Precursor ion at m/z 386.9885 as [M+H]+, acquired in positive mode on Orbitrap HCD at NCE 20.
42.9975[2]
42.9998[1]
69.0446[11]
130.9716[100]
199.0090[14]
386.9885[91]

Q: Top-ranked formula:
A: C16H13Cl3N2OS
Q: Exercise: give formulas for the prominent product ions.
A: 130.9716 C5H4ClS+, 69.0446 C3H5N2+
Q: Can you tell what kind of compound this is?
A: Benzene and substituted derivatives / Benzylethers
Q: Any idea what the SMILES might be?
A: Clc1ccc(C(Cn2ccnc2)OCc2ccsc2Cl)c(Cl)c1
Q: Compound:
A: Tioconazole
